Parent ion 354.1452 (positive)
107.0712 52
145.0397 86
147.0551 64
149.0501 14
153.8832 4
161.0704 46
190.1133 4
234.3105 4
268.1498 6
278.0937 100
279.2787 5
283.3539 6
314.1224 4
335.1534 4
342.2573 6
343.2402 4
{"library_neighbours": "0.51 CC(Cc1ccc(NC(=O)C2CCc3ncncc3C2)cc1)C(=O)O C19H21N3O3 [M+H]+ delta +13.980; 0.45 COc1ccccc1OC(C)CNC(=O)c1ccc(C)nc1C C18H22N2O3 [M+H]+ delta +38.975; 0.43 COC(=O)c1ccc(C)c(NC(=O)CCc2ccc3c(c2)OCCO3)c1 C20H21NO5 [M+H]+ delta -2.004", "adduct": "[M+H]+", "candidate_formulas": "C19H19N3O4 (+1.0 ppm), C16H26ClF2NOS (-3.5 ppm), C14H28ClN3OS2 (+4.8 ppm); 69 CHNOPSFCl formulas within 10 ppm", "formula": "C19H19N3O4", "fragments": "190.1133 C11H14N2O+, 149.0501 C8H7NO2+", "smiles": "CN1CCC(=O)Nc2cc(C(=O)NCc3ccc(C(=O)O)cc3)ccc21", "instrument": "Bruker timsTOF Pro 2", "collision_energy": "60 eV", "ccs": "216.6"}
